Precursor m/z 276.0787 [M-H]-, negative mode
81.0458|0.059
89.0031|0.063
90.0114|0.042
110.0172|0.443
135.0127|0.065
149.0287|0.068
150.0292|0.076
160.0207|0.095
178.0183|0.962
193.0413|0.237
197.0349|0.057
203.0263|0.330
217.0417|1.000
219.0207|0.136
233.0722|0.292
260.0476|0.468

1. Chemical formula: C13H12FN3O3
2. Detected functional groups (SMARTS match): amide; methoxy; benzene ring; pyrimidine; aryl fluoride
3. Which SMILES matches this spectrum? O=c1nc(NC(=O)c2ccc(F)c(OC)c2)cc(C)[nH]1
4. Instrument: Bruker timsTOF Pro 2
5. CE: 40 eV
6. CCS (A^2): 164.3
